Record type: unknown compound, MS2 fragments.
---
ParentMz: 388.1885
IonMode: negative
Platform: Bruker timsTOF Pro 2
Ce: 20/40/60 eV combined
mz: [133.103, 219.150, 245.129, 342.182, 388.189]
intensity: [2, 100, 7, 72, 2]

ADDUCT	[M+HCOO]-
FORMULA	C19H25N3O3
SMILES	Cc1cccc(C(C)(C)CNC(=O)CNC(=O)NCc2ccco2)c1
